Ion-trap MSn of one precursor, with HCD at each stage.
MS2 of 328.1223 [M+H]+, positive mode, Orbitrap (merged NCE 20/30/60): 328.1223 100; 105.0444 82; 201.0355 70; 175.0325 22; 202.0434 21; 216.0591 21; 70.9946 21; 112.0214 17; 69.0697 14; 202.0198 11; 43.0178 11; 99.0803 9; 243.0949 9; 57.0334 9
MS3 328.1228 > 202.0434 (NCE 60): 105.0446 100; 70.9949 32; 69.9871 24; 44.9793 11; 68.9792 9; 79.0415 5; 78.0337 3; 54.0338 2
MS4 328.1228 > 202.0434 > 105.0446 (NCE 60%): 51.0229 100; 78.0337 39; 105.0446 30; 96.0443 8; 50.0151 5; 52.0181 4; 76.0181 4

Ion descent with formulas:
C16H18N5OS+ -(C6H10N2O)-> C10H8N3S+ -(C4H3NS)-> C6H5N2+
Give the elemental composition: C16H17N5OS. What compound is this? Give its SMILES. CCC1(Cn2cc(-c3csc(-c4ccccn4)n3)nn2)COC1.
